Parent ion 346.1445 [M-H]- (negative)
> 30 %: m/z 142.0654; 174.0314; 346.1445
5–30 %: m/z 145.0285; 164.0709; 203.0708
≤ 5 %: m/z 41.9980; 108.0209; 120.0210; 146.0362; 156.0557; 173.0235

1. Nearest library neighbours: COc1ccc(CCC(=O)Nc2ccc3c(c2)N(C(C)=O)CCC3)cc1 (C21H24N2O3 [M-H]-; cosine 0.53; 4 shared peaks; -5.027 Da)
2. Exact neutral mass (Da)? 347.1521
3. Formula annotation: C22H21NO3
4. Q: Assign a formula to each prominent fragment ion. 203.0708 C12H11O3-, 174.0314 C10H6O3-, 173.0235 C10H5O3-, 164.0709 C9H10NO2-, 145.0285 C9H5O2-, 142.0654 C10H8N-, 120.0210 C7H4O2-, 41.9980 CNO-
5. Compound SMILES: CCOc1ccc(C(=O)CCC(=O)Nc2cccc3ccccc23)cc1
6. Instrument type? Orbitrap ID-X
7. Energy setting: merged NCE 20/30/60
